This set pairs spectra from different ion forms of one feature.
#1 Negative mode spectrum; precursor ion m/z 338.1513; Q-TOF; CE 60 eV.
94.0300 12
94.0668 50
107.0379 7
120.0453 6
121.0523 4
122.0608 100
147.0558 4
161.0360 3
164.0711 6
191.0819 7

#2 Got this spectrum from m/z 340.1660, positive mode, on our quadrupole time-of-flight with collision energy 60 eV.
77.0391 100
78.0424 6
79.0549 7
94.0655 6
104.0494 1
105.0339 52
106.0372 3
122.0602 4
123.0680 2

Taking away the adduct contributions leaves 339.1586 from 338.1513 as [M-H]-; 339.1587 from 340.1660 as [M+H]+.
From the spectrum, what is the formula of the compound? C19H21N3O3
Determine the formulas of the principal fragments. from the [M-H]- precursor, 191.0819 C10H11N2O2-, 122.0608 C7H8NO-, 107.0379 C6H5NO-, 94.0668 C6H8N-, 94.0300 C5H4NO-
SMILES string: CCc1cc(C(=O)N2CCN(C(=O)c3ccccc3)CC2)cc(=O)[nH]1
Best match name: 4-(4-benzoylpiperazine-1-carbonyl)-6-ethyl-1,2-dihydropyridin-2-one
